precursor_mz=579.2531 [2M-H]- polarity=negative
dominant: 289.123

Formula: C12H22N2O4S
Rdbe: 3
Instrument: Bruker timsTOF Pro 2
Collision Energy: 20 eV
Ccs: 227.9
